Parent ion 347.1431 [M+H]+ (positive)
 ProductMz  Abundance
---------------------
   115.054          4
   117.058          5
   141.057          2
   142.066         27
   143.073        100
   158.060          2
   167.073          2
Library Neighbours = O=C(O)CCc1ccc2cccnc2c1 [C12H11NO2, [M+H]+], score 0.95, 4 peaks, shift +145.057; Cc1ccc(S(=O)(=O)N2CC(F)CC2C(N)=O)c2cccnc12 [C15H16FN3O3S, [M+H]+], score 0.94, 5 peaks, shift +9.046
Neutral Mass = 346.1351
Formula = C18H22N2O3S
Smiles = C1CC(CN(C2CC2)S(=O)(=O)c2ccc(C)c3ncccc23)CO1
Instrument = Bruker timsTOF Pro 2
Collision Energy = 60 eV
Ccs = 176.9
